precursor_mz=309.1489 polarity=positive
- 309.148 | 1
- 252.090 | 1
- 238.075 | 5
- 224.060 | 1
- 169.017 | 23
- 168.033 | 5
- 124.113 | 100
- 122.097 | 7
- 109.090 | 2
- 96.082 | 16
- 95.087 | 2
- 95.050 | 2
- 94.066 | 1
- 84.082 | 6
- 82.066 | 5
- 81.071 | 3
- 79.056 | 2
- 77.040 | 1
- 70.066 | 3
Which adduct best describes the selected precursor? [M+H]+
From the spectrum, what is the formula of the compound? C15H21ClN4O
Main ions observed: 238.075 C11H13ClN3O+, 169.017 C7H6ClN2O+, 168.033 C7H7ClN3+, 124.113 C8H14N+, 122.097 C8H12N+, 96.082 C6H10N+, 84.082 C5H10N+, 82.066 C5H8N+
The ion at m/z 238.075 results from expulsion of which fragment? C4H9N
Resolved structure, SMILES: O=C(NC1CCN(C2CC2)CC1)c1[nH]nc(C2CC2)c1Cl
Instrument: Bruker timsTOF Pro 2
Which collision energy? 40 eV
